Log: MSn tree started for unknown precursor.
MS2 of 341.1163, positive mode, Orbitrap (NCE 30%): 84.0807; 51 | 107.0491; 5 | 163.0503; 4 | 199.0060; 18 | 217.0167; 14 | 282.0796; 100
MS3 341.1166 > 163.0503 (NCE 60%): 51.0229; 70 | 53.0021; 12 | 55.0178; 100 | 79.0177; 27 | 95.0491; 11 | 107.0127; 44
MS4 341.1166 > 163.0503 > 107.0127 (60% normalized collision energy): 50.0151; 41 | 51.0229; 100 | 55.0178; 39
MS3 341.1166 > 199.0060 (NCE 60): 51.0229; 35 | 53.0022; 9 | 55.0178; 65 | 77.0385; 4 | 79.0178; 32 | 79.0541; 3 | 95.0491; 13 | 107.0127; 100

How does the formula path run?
C15H21N2O5S+ -(C7H14N2O)-> C8H7O4S+
{"adduct": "[M+H]+", "formula": "C15H20N2O5S", "smiles": "CNC(=O)C1CCCCN1S(=O)(=O)c1cccc2c1OCCO2"}
